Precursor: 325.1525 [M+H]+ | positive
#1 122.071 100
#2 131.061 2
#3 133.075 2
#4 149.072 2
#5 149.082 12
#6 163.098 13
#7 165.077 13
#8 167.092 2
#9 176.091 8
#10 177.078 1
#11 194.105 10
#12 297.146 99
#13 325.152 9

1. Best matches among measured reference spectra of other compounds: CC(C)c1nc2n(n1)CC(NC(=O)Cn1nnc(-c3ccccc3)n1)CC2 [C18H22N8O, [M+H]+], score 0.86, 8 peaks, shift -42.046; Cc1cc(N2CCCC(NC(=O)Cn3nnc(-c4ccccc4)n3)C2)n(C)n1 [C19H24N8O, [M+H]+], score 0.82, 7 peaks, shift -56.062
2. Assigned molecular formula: C15H16N8O
3. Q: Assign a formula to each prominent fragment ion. 165.077 C7H9N4O+, 163.098 C8H11N4+, 122.071 C6H8N3+
4. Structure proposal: O=C(Cn1nnc(-c2ccccc2)n1)NC1CCc2ncnn2C1
5. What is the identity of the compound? 2-(5-phenyl-2H-1,2,3,4-tetrazol-2-yl)-N-{5H,6H,7H,8H-[1,2,4]triazolo[1,5-a]pyridin-6-yl}acetamide
6. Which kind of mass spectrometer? Bruker timsTOF Pro 2
7. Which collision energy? 20 eV
8. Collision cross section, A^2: 168.5
